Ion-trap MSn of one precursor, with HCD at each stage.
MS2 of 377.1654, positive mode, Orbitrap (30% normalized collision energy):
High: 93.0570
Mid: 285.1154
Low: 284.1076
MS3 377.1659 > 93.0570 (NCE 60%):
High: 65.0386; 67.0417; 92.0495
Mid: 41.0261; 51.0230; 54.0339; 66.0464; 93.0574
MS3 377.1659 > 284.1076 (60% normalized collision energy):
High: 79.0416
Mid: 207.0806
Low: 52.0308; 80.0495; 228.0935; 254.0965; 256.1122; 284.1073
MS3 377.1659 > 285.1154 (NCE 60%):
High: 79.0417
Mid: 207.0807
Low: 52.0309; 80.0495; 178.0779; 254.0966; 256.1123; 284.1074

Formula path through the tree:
C26H21N2O+ -(C20H14NO)-> C6H7N+
C26H21N2O+ -(C6H7N)-> C20H14NO+
C26H21N2O+ -(C6H6N)-> C20H15NO+
How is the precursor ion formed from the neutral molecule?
[M+H]+
Which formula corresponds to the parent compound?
C26H20N2O
Name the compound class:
Benzenoids > Anthracenes
SMILES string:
O=C1c2ccccc2C(Cc2ccncc2)(Cc2ccncc2)c2ccccc21
